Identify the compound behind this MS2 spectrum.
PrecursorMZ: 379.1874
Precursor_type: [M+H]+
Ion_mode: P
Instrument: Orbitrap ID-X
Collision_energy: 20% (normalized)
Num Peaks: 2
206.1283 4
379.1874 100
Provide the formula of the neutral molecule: C20H22N6O2
Inferred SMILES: COC1CC(CNC(=O)c2cnc3cnccc3c2)N(c2cc(C)ncn2)C1
